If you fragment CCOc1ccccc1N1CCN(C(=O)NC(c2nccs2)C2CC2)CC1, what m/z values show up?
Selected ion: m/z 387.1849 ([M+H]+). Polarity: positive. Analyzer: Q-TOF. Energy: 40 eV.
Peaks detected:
> 123.0141 : 11% = C6H5NS+
> 136.0223 : 23% = C7H6NS+
> 136.0761 : 5% = C8H10NO+
> 138.0378 : 100% = C7H8NS+
> 164.1078 : 15% = C10H14NO+
> 207.1503 : 57% = C12H19N2O+
CCS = 193.7
